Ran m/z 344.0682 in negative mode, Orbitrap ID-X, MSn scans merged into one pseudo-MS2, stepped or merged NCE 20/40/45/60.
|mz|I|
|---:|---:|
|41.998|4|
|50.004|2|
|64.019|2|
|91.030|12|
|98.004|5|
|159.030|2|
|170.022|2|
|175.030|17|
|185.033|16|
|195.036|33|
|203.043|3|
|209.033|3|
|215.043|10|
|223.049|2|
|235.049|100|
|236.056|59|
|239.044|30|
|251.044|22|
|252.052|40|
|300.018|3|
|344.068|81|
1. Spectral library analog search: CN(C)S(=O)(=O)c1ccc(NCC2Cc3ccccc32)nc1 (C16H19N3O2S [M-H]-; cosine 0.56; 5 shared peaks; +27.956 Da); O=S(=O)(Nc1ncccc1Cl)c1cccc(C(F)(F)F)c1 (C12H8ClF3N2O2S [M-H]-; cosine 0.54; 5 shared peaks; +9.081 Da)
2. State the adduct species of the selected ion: [M-H]-
3. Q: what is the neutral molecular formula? C14H14F3N3O2S
4. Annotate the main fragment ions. 235.049 C12H6F3N2-, 195.036 C12H4FN2-, 91.030 C5H3N2-
5. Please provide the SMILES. CN(C)S(=O)(=O)c1ccc(Nc2cccc(C(F)(F)F)c2)nc1
